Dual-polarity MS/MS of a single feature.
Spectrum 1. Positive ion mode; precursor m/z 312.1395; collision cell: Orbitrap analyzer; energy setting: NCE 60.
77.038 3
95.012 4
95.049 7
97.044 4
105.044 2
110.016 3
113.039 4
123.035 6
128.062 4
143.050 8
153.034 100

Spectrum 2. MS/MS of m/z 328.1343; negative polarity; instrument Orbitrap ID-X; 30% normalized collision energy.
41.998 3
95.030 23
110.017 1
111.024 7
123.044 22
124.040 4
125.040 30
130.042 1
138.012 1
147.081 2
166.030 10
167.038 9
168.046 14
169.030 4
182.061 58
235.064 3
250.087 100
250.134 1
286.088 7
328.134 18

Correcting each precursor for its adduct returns 329.1428 from 312.1395 as [M+H-H2O]+, 329.1416 from 328.1343 as [M-H]-.
{"formula": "C19H20FNO3", "fragments": "from the [M-H]- precursor, 124.040 C6H6NO2-, 95.030 C6H4F-", "smiles": "C1CC1C(O)(CNC(=O)c1ccc(OC)c(F)c1)c1ccccc1"}
